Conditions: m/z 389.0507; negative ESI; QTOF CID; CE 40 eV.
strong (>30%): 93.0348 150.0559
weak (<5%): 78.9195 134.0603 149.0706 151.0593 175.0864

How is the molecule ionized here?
[M-H]-
Exact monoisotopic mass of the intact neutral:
390.0579
Candidate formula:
C18H19BrN2O3
Fragment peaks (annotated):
175.0864 C10H11N2O-; 150.0559 C8H8NO2-; 93.0348 C6H5O-; 78.9195 Br-
Functional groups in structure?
amide; benzene ring; aryl bromide
Canonical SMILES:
CNC(=O)c1ccc(OCC(=O)NC(C)c2ccc(Br)cc2)cc1
